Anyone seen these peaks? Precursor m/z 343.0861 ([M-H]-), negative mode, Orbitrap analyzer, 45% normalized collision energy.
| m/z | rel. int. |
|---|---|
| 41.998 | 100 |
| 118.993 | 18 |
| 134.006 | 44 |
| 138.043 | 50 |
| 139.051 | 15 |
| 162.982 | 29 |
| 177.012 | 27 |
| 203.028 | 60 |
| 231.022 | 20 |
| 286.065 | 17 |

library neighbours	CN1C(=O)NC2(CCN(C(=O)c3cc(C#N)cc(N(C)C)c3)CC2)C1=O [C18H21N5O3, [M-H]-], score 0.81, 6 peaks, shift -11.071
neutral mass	344.0943
candidate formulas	C10H17N8O2PS (+0.3 ppm), C14H18FN2O5P (-1.0 ppm), C16H19ClF2N2S (+2.4 ppm), C16H16N4O3S (-2.7 ppm), C12H19ClF2N2O5 (-4.9 ppm); 45 CHNOPSFCl formulas within 5 ppm
formula	C16H16N4O3S
fragments	203.028 C10H7N2OS-, 138.043 C6H6N2O2-, 41.998 CNO-
diagnostic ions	41.998 = cyanate
smiles	CN1C(=O)NC2(CCN(C(=O)c3ccc4ncsc4c3)CC2)C1=O
